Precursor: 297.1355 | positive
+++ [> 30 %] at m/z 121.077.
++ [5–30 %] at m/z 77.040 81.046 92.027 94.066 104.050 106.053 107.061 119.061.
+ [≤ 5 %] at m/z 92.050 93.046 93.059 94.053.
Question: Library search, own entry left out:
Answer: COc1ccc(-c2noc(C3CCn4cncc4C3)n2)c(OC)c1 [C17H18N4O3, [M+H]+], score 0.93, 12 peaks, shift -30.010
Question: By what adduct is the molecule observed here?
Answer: [M+H]+
Question: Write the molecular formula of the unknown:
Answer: C16H16N4O2
Question: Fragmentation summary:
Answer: 121.077 C7H9N2+; 94.066 C6H8N+; 77.040 C6H5+
Question: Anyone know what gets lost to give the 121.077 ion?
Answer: C9H8N2O2
Question: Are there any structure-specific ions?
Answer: 77.040 = phenyl
Question: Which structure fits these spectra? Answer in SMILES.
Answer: COc1cccc(-c2noc(C3CCn4cncc4C3)n2)c1
Question: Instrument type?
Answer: Bruker timsTOF Pro 2
Question: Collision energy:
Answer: 60 eV
Question: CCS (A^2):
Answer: 177.0
